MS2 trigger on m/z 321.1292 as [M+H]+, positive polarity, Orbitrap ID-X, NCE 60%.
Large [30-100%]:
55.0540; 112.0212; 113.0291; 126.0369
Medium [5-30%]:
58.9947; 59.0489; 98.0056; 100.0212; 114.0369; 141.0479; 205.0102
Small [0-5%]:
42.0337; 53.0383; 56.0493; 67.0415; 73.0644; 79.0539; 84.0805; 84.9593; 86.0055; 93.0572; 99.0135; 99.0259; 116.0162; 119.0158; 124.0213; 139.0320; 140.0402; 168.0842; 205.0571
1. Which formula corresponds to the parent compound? C13H24N2O3S2
2. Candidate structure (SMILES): CC(C)OC(C)(C)CS(=O)(=O)NCC(C)c1nccs1
